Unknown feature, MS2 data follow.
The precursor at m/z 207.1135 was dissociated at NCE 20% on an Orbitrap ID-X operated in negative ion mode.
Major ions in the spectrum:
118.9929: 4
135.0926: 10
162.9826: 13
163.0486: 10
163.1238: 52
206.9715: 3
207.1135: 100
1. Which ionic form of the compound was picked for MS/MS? [M-H]-
2. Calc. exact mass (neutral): 208.1212
3. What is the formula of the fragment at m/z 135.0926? C8H11N2-
4. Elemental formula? C11H16N2O2
5. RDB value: 5
6. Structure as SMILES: CC(C)c1nc2c([nH]1)CC(C(=O)O)CC2
